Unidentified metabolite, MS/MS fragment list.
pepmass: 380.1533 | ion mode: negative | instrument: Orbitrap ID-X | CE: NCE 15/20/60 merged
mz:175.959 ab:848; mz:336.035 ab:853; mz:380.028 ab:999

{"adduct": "[M+Cl]-", "formula": "C22H23N3O", "name": "N-(CYCLOPROPYLMETHYL)-1-[(2-METHYLPHENYL)METHYL]-4-(PYRIDIN-4-YL)-1H-PYRROLE-2-CARBOXAMIDE", "smiles": "Cc1ccccc1Cn1cc(-c2ccncc2)cc1C(=O)NCC1CC1"}
